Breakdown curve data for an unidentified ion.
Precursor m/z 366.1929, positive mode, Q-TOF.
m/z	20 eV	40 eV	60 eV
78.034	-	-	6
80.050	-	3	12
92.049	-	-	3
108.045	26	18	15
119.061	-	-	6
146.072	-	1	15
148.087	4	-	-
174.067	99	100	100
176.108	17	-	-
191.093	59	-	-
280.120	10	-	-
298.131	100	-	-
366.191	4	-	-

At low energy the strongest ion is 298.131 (C15H16N5O2+), but at high energy 174.067 (C9H8N3O+) outgrows it.
Precursor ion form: [M+H]+
Interpreted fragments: 298.131 C15H16N5O2+; 191.093 C9H11N4O+; 176.108 C11H14NO+; 174.067 C9H8N3O+; 146.072 C8H8N3+; 108.045 C6H6NO+; 80.050 C5H6N+
Formula: C20H23N5O2
Compound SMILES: Cc1cc(C)n2ncc(C(=O)NCc3cccnc3OC3CCCC3)c2n1
